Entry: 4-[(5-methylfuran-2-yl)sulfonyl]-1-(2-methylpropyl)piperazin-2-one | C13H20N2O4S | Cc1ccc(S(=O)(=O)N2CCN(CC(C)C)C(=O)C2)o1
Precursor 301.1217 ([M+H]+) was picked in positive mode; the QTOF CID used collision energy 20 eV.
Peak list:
m=81.0341;h=90 [C5H5O+] m=144.9959;h=35 [C5H5O3S+] m=155.1186;h=49 [C8H15N2O+] m=191.0854;h=100 [C7H15N2O2S+] m=203.0856;h=37 [C8H15N2O2S+] m=237.1603;h=39 m=273.1273;h=84 [C12H21N2O3S+] m=301.1226;h=98 [C13H21N2O4S+]
Ion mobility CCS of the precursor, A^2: 169.8
